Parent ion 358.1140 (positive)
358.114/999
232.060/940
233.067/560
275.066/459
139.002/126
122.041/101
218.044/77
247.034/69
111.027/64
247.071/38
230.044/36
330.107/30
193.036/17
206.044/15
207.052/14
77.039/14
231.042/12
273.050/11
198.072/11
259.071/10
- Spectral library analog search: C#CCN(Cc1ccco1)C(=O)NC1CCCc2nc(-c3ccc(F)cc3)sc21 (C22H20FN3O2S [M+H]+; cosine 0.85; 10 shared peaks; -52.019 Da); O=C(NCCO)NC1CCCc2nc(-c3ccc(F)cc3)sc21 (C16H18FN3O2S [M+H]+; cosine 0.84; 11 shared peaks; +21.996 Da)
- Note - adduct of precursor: [M+H]+
- Which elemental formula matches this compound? C17H16FN5OS
- Name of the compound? N-[2-(4-fluorophenyl)-4,5,6,7-tetrahydro-1,3-benzothiazol-7-yl]-5-methyl-2H-1,2,3-triazole-4-carboxamide
- 2D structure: Cc1n[nH]nc1C(=O)NC1CCCc2nc(-c3ccc(F)cc3)sc21
- MS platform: Bruker timsTOF Pro 2
- Energy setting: stepped 20/40/60 eV
- CCS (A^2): 187.8
